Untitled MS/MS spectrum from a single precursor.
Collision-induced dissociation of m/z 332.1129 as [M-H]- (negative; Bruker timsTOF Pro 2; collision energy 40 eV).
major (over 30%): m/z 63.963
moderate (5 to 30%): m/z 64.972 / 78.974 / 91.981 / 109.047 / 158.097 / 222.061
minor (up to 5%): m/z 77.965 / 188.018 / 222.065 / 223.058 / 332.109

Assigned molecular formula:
C18H20FNO2S
Can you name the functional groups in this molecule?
sulfonamide; benzene ring; aryl fluoride
Propose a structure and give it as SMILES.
O=S(=O)(Cc1cccc(F)c1)NCC1(Cc2ccccc2)CC1
